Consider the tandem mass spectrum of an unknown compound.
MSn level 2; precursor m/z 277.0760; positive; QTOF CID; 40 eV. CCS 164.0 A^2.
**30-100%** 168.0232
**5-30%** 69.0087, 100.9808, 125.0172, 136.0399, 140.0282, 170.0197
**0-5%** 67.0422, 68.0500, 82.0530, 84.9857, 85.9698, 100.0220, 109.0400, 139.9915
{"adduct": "[M+H]+", "formula": "C12H12N4O2S", "smiles": "C1(c2nnc(NC(=O)c3cc(C4CC4)on3)s2)CC1", "name": "5-cyclopropyl-N-(5-cyclopropyl-1,3,4-thiadiazol-2-yl)-1,2-oxazole-3-carboxamide"}
